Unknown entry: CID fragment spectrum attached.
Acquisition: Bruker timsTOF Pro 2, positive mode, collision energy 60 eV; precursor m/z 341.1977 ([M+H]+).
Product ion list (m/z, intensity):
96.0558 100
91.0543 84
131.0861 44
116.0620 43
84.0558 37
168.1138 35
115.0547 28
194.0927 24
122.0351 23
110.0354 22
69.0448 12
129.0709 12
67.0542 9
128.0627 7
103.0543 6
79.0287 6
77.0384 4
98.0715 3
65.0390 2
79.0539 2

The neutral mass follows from [M+H]+ as 341.1977 - 1.0073 = 340.1904 Da.
39 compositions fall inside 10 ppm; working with C19H24N4O2 (+1.5 ppm; RDBE 10).
Here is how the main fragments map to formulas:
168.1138 C8H14N3O+, loss of C11H11NO
131.0861 C10H11+, loss of C9H14N4O2
116.0620 C9H8+, loss of C10H17N4O2
115.0547 C9H7+, loss of C10H18N4O2
96.0558 C4H6N3+, loss of C15H19NO2
91.0543 C7H7+, loss of C12H18N4O2; benzyl/tropylium
84.0558 C3H6N3+, loss of C16H19NO2
This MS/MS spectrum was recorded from O=C(NCc1ccc(C2CC2)cc1)Nc1ccnn1CC1CCOC1, which has the formula C19H24N4O2.
